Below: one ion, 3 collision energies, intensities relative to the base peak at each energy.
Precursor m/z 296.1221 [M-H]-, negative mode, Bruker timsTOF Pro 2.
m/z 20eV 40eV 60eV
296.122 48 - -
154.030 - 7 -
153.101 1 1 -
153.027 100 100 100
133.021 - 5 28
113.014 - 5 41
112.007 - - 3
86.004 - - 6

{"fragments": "153.027 C7H3F2N2-, 133.021 C7H2FN2-, 113.014 C7HN2-", "formula": "C14H17F2N3O2", "smiles": "CCONC(=O)C(C(C)C)n1cnc2cc(F)c(F)cc21"}
